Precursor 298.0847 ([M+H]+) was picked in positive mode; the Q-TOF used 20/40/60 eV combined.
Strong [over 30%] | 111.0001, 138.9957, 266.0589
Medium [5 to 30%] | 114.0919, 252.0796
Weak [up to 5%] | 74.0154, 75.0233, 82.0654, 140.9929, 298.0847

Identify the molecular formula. C14H16ClNO4. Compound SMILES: COCC1(C(=O)O)CCCN1C(=O)c1ccccc1Cl.
